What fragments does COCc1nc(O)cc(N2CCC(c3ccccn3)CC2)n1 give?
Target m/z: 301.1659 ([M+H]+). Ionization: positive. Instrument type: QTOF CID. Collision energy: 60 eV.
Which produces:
low (up to 5%): 68.014; 82.066 [C5H8N+]; 90.047 [C7H6+]; 109.040 [C5H5N2O+]; 120.080 [C8H10N+] | mid (5 to 30%): 78.034 [C5H4N+]; 80.050 [C5H6N+]; 91.055 [C7H7+]; 92.052; 93.058 [C6H7N+]; 142.065 [C10H8N+]; 143.073 [C10H9N+]; 144.081 [C10H10N+]; 155.061 | high (over 30%): 106.066 [C7H8N+]; 117.058 [C8H7N+]; 118.065 [C8H8N+]; 130.066 [C9H8N+]; 131.072 [C9H9N+]; 146.097 [C10H12N+]
CCS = 176.6
